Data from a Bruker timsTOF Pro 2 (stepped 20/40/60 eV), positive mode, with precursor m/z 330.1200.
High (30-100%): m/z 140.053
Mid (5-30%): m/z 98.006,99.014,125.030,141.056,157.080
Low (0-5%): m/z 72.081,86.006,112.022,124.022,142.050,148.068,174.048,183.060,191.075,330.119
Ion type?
[M+H]+
Top-ranked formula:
C13H17F2N5OS
Product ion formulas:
112.022 C5H6NS+
Translate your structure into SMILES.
CCC(C)(NC(=O)Nc1cnn(CC(F)F)c1)c1nccs1
